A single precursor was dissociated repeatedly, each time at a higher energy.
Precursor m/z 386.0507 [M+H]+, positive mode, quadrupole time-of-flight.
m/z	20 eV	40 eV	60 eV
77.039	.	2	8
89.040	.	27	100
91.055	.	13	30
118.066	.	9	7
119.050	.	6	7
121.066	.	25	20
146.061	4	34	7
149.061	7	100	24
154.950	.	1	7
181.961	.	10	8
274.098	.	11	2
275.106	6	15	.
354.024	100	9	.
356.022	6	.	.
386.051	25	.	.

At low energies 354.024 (C17H13BrN3O+) dominates the spectrum; 89.040 (C7H5+) does so at high energies.
FORMULA: C18H16BrN3O2
NAME: N-[1-(2-bromophenyl)-1H-pyrazol-4-yl]-3-(methoxymethyl)benzamide
SMILES: COCc1cccc(C(=O)Nc2cnn(-c3ccccc3Br)c2)c1
